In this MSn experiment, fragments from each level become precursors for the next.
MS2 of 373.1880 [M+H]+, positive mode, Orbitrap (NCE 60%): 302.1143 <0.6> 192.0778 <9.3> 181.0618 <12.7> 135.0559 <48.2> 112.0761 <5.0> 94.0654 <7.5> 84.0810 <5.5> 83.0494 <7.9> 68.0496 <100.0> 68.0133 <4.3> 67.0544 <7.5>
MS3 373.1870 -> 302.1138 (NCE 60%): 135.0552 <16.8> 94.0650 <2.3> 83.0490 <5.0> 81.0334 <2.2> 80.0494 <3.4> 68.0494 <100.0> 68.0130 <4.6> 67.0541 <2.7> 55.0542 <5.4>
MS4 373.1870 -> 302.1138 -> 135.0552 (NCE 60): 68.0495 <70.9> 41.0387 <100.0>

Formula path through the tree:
C19H25N4O4+ -(C4H9N)-> C15H16N3O4+ -(C8H9NO3)-> C7H7N2O+
- Proposed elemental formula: C19H24N4O4
- Proposed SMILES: C1OCC2CN(C(=O)c3cc(=O)[nH]c(C4CC4)n3)CC12C(=O)N1CCCC1
